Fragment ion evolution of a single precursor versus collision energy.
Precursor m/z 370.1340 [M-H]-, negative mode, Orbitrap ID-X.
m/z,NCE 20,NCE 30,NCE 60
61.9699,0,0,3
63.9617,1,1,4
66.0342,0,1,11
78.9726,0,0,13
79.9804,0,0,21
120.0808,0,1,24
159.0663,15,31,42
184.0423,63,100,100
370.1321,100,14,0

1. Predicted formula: C18H21N5O2S
2. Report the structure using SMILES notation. Cc1ccc(C)c(S(=O)(=O)NCCNc2ccc(-n3cccc3)nn2)c1
